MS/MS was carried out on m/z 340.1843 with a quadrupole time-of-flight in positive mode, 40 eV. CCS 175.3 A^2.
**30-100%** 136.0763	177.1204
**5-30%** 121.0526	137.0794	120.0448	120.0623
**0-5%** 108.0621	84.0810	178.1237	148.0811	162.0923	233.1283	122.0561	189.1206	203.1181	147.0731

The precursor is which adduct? [M+H]+
State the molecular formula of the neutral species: C17H23F2N3O2
Proposed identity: 3-[4-(2,2-difluoroethyl)piperazin-1-yl]-1-(2-methoxyphenyl)pyrrolidin-2-one
Tentative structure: O(C)c1ccccc1N1CCC(N2CCN(CC(F)F)CC2)C1=O
